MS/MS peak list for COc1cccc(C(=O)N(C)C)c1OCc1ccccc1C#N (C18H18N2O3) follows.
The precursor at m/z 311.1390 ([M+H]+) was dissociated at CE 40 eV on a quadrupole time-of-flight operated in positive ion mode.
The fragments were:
266.082	9 [C16H12NO3+]
251.059	24
234.056	4 [C15H8NO2+]
224.084	4 [C15H12O2+]
223.064	11 [C14H9NO2+]
222.056	7 [C14H8NO2+]
210.092	9 [C14H12NO+]
206.061	11 [C14H8NO+]
195.071	15
194.082	4 [C10H12NO3+]
178.066	5 [C13H8N+]
167.073	6
151.039	16 [C8H7O3+]
150.032	13
133.029	4 [C8H5O2+]
122.037	40 [C7H6O2+]
121.029	10 [C7H5O2+]
116.050	100 [C8H6N+]
89.039	11 [C7H5+]
Collision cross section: 164.8
